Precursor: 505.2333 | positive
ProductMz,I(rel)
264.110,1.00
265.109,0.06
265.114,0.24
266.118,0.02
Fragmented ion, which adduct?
[2M+Na]+
Formula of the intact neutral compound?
C14H15N3O
Which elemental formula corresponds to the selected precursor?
C28H30N6NaO2+
Major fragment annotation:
264.110 C14H15N3NaO+
Instrument:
Bruker timsTOF Pro 2
Collision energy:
20 eV
CCS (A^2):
226.1
